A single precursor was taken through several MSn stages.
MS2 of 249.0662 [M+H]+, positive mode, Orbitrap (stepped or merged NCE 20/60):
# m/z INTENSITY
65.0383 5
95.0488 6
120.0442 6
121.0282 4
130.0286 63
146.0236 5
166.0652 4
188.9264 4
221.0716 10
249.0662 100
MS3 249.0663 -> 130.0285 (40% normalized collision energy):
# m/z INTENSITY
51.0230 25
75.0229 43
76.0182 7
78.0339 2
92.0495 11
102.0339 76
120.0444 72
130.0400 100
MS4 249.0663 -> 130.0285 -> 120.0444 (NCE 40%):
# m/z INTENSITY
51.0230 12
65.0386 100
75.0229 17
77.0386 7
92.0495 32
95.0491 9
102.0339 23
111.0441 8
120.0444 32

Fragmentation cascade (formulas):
C15H9N2O2+ -(C7H5NO)-> C8H4NO+
Formula	C15H8N2O2
Name	Tryptanthrin
Smiles	O=C1c2ccccc2-n2c1nc1ccccc1c2=O
